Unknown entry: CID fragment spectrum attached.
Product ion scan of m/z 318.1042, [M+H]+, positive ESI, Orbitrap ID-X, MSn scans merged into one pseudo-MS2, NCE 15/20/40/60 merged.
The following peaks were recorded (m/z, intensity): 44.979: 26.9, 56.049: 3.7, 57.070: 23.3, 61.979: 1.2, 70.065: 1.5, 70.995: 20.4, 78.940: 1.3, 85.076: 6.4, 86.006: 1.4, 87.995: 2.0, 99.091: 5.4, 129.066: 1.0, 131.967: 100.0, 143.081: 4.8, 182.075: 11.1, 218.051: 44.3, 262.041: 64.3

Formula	C13H20ClN3O2S
Groups	tertiary amine; carbamate; piperazine; thiazole; aryl chloride
Smiles	CC(C)(C)OC(=O)N1CCN(Cc2cnc(Cl)s2)CC1
